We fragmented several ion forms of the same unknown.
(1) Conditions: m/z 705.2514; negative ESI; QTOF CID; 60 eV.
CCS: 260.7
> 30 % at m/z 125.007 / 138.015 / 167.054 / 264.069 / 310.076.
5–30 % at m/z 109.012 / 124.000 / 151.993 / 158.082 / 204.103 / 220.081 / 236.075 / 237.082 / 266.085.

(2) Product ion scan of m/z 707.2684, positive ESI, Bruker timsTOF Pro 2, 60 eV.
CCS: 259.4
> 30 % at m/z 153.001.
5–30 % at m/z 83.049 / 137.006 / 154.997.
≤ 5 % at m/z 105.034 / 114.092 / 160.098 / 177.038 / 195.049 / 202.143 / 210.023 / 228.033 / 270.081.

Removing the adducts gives 353.1293 from 705.2514 as [2M-H]-, 353.1306 from 707.2684 as [2M+H]+.
FORMULA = C17H23NO5S
FRAGMENTS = from the [2M+H]+ precursor, 153.001 C7H5O2S+; 137.006 C7H5OS+; 114.092 C6H12NO+; 83.049 C5H7O+
SMILES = c1cc(C(=O)N(CC(=O)O)C2CCOCC2)ccc1S(=O)C(C)C
